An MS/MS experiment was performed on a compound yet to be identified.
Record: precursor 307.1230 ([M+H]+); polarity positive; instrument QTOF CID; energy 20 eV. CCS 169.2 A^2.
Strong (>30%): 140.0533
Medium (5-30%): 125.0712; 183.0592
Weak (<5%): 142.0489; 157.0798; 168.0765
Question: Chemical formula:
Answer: C14H18N4O2S
Question: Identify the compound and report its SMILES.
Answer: COc1ncccc1NC(=O)NC(C)(C)c1ncc(C)s1
